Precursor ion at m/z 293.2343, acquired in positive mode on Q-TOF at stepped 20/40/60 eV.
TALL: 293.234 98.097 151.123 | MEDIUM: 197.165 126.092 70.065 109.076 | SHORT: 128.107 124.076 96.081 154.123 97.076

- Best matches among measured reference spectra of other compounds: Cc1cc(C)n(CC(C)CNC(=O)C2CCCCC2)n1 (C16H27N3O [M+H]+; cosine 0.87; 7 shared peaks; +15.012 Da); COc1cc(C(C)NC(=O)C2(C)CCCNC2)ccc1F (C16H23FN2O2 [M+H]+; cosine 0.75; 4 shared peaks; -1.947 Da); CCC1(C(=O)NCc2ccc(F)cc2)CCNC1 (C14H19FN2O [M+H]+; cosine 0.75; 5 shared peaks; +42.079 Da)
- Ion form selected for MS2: [M+H]+
- Candidate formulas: C16H28N4O (+2.4 ppm), C15H32O5 (+7.0 ppm), C9H25FN10 (+7.7 ppm), C13H32N4OS (-9.1 ppm); 7 CHNOPSFCl formulas within 10 ppm
- Write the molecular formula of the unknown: C16H28N4O
- Which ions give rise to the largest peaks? 197.165 C11H21N2O+, 151.123 C9H15N2+, 126.092 C7H12NO+, 98.097 C6H12N+, 70.065 C4H8N+
- Candidate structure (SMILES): Cc1cc(C)n(CC(C)CNC(=O)C2CCCN(C)C2)n1
